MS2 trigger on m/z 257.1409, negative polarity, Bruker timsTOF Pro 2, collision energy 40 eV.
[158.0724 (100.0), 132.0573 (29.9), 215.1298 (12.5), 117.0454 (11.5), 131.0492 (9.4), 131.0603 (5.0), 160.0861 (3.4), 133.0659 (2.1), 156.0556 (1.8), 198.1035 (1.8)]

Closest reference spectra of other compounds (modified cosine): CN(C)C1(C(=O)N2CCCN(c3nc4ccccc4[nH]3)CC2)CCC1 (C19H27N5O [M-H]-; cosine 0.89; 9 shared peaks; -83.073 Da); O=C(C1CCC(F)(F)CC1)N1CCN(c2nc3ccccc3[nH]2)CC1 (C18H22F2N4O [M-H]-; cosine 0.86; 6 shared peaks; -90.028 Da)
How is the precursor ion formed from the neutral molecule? [M-H]-
Based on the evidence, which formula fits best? C14H18N4O
Major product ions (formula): 215.1298 C12H15N4-, 158.0724 C9H8N3-, 132.0573 C7H6N3-, 131.0603 C8H7N2-, 117.0454 C7H5N2-
Degrees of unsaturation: 8
Putative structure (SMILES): CC(=O)N1CCCN(c2nc3ccccc3[nH]2)CC1
What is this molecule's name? 1-[4-(1H-1,3-benzodiazol-2-yl)-1,4-diazepan-1-yl]ethan-1-one
